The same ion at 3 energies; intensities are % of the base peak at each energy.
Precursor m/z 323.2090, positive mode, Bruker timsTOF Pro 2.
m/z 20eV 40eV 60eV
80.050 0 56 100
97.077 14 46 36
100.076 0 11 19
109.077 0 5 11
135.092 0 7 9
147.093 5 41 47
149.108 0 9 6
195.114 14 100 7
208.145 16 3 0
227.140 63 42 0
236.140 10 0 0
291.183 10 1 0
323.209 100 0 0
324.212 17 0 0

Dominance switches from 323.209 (C16H27N4O3+) to 80.050 (C5H6N+) across the collision energy range.
Determine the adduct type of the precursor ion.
[M+H]+
Which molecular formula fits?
C16H26N4O3
Any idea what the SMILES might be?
c1(C)[nH]c(C2CC(OC)CN2CC(=O)N2CCOCC2)nc1C
Compound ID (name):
2-[(2S,4R)-2-(4,5-dimethyl-1H-imidazol-2-yl)-4-methoxypyrrolidin-1-yl]-1-(morpholin-4-yl)ethan-1-one
